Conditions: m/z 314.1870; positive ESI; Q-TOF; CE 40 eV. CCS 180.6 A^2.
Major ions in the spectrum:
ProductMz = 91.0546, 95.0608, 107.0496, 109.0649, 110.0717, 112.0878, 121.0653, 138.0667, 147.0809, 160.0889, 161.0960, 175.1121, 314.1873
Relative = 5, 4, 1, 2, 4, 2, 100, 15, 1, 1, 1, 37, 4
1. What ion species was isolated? [M+H]+
2. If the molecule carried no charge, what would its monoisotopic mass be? 313.1790
3. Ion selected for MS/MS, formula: C18H24N3O2+
4. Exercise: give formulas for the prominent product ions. 175.1121 C12H15O+, 138.0667 C6H8N3O+, 121.0653 C8H9O+, 110.0717 C5H8N3+, 95.0608 C5H7N2+, 91.0546 C7H7+
5. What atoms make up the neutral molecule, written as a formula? C18H23N3O2
6. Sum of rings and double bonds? 9
7. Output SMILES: COc1cccc(C2(C(=O)Nc3cnn(C)c3C)CCCC2)c1
